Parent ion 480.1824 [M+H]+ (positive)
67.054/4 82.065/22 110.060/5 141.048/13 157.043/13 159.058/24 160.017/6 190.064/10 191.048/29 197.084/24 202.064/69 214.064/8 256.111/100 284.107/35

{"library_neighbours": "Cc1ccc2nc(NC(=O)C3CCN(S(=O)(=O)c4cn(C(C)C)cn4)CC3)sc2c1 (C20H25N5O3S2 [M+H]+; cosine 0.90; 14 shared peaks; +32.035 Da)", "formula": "C22H30ClN5O3S", "smiles": "CC(C)n1cnc(S(=O)(=O)N2CCC(C(=O)N3CCN(c4cccc(Cl)c4)CC3)CC2)c1", "name": "1-(3-CHLOROPHENYL)-4-(1-{[1-(PROPAN-2-YL)-1H-IMIDAZOL-4-YL]SULFONYL}PIPERIDINE-4-CARBONYL)PIPERAZINE", "instrument": "Orbitrap ID-X", "collision_energy": "45% (normalized)"}
